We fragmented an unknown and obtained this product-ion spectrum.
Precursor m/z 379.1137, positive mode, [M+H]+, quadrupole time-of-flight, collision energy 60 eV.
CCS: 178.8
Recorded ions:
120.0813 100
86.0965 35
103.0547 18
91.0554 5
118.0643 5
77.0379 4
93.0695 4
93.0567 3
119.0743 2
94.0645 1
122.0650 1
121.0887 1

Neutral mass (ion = [M+H]+): 379.1137 - 1.0073 = 378.1064 Da.
The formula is C17H23BrN4O (+2.4 ppm, RDBE 8).
Proposed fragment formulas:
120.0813 C8H10N+, loss of C9H14BrN3O
118.0643 C8H8N+, loss of C9H16BrN3O
103.0547 C8H7+, loss of C9H17BrN4O
93.0695 C7H9+, loss of C10H15BrN4O
91.0554 C7H7+, loss of C10H17BrN4O; benzyl/tropylium
86.0965 C5H12N+, loss of C12H12BrN3O; leucine/isoleucine immonium
77.0379 C6H5+, loss of C11H19BrN4O; phenyl
Structural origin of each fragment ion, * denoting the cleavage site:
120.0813 *CCc1ccc(N*)cc1
118.0643 *CCc1ccc(N*)cc1
103.0547 *CCc1ccc(*)cc1
93.0695 *Cc1ccc(*)cc1
The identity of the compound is C(Cc1ccc(NC(=O)C(N)CC(C)C)cc1)n1cc(Br)cn1, formula C17H23BrN4O.
